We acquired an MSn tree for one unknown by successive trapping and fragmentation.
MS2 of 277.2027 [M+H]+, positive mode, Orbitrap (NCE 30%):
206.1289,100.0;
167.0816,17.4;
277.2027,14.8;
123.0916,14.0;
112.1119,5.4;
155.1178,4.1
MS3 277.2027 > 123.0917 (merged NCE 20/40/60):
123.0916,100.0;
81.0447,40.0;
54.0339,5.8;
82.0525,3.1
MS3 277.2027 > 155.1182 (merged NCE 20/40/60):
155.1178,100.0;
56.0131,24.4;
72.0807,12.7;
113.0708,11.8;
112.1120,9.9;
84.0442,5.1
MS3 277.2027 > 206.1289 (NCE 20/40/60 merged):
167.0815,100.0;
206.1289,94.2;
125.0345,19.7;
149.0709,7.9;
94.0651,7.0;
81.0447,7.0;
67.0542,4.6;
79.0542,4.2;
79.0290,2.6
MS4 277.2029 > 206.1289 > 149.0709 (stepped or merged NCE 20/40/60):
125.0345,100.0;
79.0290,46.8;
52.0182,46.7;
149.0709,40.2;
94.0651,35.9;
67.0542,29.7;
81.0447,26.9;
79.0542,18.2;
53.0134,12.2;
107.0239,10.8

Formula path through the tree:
C15H25N4O+ -(C8H14N2O)-> C7H11N2+
C15H25N4O+ -(C7H10N2)-> C8H15N2O+
C15H25N4O+ -(C4H9N)-> C11H16N3O+ -(C3H7N)-> C8H9N2O+
{"formula": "C15H24N4O", "smiles": "c12cnc(C(=O)NCC(C)N3CCCC3)n1CCCC2"}
